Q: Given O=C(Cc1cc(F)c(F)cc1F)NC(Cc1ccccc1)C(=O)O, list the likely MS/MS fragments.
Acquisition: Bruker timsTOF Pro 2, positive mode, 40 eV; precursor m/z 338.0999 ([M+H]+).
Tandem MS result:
Product m/z | relative abundance | ion
145.0265 | 267 | C7H4F3+
120.0813 | 999 | C8H10N+
103.0550 | 91 | 
